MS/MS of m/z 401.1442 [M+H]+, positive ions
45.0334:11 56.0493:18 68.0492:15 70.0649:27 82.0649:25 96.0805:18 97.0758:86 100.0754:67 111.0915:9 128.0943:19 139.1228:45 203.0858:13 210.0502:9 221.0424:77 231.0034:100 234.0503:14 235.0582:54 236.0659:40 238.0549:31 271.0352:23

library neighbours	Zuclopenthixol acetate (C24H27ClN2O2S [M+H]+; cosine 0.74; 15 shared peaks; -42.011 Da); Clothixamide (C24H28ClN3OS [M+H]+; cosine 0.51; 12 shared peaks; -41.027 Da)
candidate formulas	C13H29N4O4PS2 (+0.3 ppm), C22H25ClN2OS (-1.7 ppm), C23H20N4OS (+2.9 ppm), C15H16N10O4 (+3.3 ppm), C19H25FO6S (+3.3 ppm); 77 CHNOPSFCl formulas within 5 ppm
formula	C22H25ClN2OS
fragments	231.0034 C13H8ClS+; 221.0424 C15H9S+; 97.0758 C5H9N2+
class	1-benzothiopyrans
name	Zuclopenthixol
smiles	OCCN1CCN(CCC=C2c3ccccc3Sc3ccc(Cl)cc32)CC1
instrument	Orbitrap ID-X
collision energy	NCE 60%
